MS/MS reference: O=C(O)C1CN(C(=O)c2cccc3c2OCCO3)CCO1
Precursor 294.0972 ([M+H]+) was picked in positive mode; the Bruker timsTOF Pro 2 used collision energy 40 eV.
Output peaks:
[79.054, 3] [C6H7+] [107.013, 15] [C6H3O2+] [107.049, 7] [C7H7O+] [121.029, 3] [C7H5O2+] [135.045, 6] [C8H7O2+]
[163.040, 100] [C9H7O3+]
Ion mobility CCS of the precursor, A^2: 160.3
